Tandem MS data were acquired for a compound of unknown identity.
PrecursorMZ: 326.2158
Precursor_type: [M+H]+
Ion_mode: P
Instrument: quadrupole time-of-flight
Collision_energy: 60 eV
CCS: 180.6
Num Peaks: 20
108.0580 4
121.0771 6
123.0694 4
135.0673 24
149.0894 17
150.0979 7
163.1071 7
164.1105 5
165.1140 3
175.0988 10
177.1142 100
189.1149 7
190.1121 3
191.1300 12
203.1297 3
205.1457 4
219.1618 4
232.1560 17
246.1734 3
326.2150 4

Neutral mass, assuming [M+H]+: 326.2158 - 1.0073 = 325.2085 Da.
16 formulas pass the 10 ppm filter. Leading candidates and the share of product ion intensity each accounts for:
C16H25F2N5 +2.2 ppm, 90%
C18H31NO2S +3.0 ppm, 74%
C15H27N5O3 -8.8 ppm, 74%
C18H28FNO3 +9.8 ppm, 72%
With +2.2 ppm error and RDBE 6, C16H25F2N5 fits the fragments better than the alternatives.
The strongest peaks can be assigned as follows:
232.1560 C12H18N5+, loss of C4H8F2
219.1618 C12H19N4+, loss of C4H7F2N
191.1300 C10H15N4+, loss of C6H11F2N
189.1149 C10H13N4+, loss of C6H13F2N
177.1142 C9H13N4+, loss of C7H13F2N
175.0988 C9H11N4+, loss of C7H15F2N
150.0979 C6H12F2N2+, loss of C10H14N3
149.0894 C6H11F2N2+, loss of C10H15N3
135.0673 C6H7N4+, loss of C10H19F2N
Substructure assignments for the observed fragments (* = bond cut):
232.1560 *C1CN(c2cc(N3CCCC3)ncn2)CCN1*
219.1618 *C(CC)CN(*)c1cc(N2CCCC2)ncn1
150.0979 *C1CN(*)CCN1CC(F)F
149.0894 *C1CN(*)CCN1CC(F)F
The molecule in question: 4-[4-(2,2-difluoroethyl)-3-ethylpiperazin-1-yl]-6-(pyrrolidin-1-yl)pyrimidine (C16H25F2N5), SMILES CCC1CN(c2cc(N3CCCC3)ncn2)CCN1CC(F)F.
Similar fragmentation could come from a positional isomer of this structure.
